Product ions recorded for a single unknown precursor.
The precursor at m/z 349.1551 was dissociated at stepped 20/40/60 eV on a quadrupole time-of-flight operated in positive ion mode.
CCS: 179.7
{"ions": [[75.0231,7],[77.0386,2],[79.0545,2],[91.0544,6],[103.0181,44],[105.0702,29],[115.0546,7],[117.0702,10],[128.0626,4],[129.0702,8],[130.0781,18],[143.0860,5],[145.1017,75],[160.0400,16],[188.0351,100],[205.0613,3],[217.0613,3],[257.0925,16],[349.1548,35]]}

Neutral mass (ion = [M+H]+): 349.1551 - 1.0073 = 348.1478 Da.
Candidates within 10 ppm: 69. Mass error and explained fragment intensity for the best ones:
C12H22FN6O3P +0.9 ppm, 98%
C21H20N2O3 +1.2 ppm, 100%
C18H21FN2O4 -2.0 ppm, 100%
Parsimony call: C21H20N2O3 (+1.2 ppm, RDBE 13) beats C18H21FN2O4, which covers the fragments equally but needs more heteroatom kinds.
How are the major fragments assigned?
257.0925 C14H13N2O3+, loss of C7H8
188.0351 C10H6NO3+, loss of C11H15N
160.0400 C9H6NO2+, loss of C12H15NO
145.1017 C11H13+, loss of C10H8N2O3
130.0781 C10H10+, loss of C11H11N2O3
129.0702 C10H9+, loss of C11H12N2O3
117.0702 C9H9+, loss of C12H12N2O3
105.0702 C8H9+, loss of C13H12N2O3
103.0181 C7H3O+, loss of C14H18N2O2
For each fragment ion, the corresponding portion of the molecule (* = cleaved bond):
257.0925 *C1CCCN1C(=O)c1ccc2c(c1)C(=O)N(C)C2=O
188.0351 *C(=O)c1ccc2c(c1)C(=O)N(C)C2=O
160.0400 *c1ccc2c(c1)C(=O)N(C)C2=O
145.1017 *CCCC(*)c1ccc(C)cc1
Conclusion: 2-methyl-5-[2-(4-methylphenyl)pyrrolidine-1-carbonyl]-2,3-dihydro-1H-isoindole-1,3-dione, C21H20N2O3, Cc1ccc(C2CCCN2C(=O)c2ccc3c(c2)C(=O)N(C)C3=O)cc1.
